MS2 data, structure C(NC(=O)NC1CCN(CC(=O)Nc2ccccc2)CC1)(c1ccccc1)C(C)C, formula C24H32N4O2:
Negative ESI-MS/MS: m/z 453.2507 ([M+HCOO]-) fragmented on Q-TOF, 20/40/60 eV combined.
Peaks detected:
Major [above 30% of base peak] | 232.1460 [C13H18N3O-]; 407.2457 [C24H31N4O2-]
Moderate [5-30%] | 92.0506 [C6H6N-]
CCS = 217.8
